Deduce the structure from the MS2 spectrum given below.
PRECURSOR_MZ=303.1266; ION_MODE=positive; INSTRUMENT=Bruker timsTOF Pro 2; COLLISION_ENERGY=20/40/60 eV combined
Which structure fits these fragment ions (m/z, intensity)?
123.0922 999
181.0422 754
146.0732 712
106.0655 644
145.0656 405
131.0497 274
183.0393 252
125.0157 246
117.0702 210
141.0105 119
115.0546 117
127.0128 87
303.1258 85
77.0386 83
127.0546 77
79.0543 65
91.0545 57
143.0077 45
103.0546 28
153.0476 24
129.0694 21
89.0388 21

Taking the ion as [M+H]+, the neutral mass is 303.1266 - 1.0073 = 302.1193 Da.
At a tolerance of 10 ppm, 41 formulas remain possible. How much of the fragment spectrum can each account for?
C13H20FN2O3P -0.8 ppm, 90%
C17H19ClN2O +2.4 ppm, 92%
C16H19N2O2P +3.0 ppm, 92%
C13H23N2O2PS -8.1 ppm, 90%
Peak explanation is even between C17H19ClN2O and C16H19N2O2P. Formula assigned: C17H19ClN2O (+2.4 ppm, RDBE 9).
Main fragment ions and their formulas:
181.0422 C10H10ClO+, loss of C7H10N2
145.0656 C10H9O+, loss of C7H11ClN2
131.0497 C9H7O+, loss of C8H13ClN2
125.0157 C7H6Cl+, loss of C10H14N2O; chlorobenzyl
123.0922 C7H11N2+, loss of C10H9ClO
117.0702 C9H9+, loss of C8H11ClN2O
106.0655 C7H8N+, loss of C10H12ClNO
The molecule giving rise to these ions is Cc1cccnc1CNC1CCCOc2c(Cl)cccc21 (C17H19ClN2O).
